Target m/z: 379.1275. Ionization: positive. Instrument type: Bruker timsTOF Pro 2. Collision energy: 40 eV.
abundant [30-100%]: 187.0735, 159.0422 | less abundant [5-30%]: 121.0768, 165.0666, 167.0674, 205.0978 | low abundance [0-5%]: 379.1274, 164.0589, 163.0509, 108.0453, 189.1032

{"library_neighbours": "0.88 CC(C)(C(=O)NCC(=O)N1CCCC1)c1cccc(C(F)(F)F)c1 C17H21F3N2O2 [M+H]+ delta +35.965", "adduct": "[M+H]+", "formula": "C19H17F3N2O3", "smiles": "c12ccc(NC(=O)C(C)(C)c3cccc(C(F)(F)F)c3)cc1oc(=O)n2C"}
